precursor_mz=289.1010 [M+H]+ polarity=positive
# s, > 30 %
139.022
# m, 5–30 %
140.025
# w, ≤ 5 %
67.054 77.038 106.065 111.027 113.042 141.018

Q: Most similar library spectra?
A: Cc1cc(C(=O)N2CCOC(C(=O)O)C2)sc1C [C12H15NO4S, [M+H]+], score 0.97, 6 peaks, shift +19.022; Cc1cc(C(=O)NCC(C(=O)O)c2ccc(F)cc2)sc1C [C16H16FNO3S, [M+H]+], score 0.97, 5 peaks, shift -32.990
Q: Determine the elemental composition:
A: C15H16N2O2S
Q: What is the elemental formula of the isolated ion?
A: C15H17N2O2S+
Q: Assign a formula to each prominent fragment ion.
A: 139.022 C7H7OS+, 106.065 C7H8N+
Q: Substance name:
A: N-[4-(carbamoylmethyl)phenyl]-4,5-dimethylthiophene-2-carboxamide
Q: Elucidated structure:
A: Cc1cc(C(=O)Nc2ccc(CC(N)=O)cc2)sc1C
Q: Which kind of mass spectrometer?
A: Bruker timsTOF Pro 2
Q: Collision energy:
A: 40 eV
Q: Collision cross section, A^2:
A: 172.5
